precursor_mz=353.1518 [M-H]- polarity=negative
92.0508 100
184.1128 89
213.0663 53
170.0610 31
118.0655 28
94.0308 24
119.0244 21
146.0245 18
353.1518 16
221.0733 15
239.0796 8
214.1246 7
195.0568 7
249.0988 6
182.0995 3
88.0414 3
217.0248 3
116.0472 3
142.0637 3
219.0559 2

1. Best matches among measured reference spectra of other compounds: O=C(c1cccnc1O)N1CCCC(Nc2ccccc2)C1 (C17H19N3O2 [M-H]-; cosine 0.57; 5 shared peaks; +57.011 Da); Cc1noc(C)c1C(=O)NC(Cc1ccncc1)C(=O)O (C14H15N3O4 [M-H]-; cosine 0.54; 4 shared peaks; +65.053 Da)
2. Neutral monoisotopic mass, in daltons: 354.1580
3. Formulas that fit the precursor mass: C15H25F3N2O2S (+0.5 ppm), C20H28ClFS (+1.8 ppm), C20H22N2O4 (+3.2 ppm), C18H24F2N2OS (+3.8 ppm); 64 CHNOPSFCl formulas within 10 ppm
4. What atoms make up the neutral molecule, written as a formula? C20H22N2O4
5. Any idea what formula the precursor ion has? C20H21N2O4-
6. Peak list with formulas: 213.0663 C12H9N2O2-, 170.0610 C11H8NO-, 92.0508 C6H6N-
7. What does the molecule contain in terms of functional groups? amide, alcohol, benzene ring, pyridine
8. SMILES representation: O=C(NC1CC(O)C12CCOCC2)c1cnccc1Oc1ccccc1
9. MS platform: Bruker timsTOF Pro 2
10. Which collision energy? 40 eV
11. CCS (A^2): 181.3
